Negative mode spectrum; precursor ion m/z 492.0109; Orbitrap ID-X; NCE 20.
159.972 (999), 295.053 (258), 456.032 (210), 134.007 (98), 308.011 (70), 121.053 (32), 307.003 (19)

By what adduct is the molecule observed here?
[M+Cl]-
Which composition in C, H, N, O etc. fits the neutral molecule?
C22H17Cl2N3O2S
Any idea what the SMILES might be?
c1(NC(=O)Nc2ccc(Cl)c(Cl)c2)ccc(OCc2nc3ccccc3s2)cc1C
Name:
diflapolin
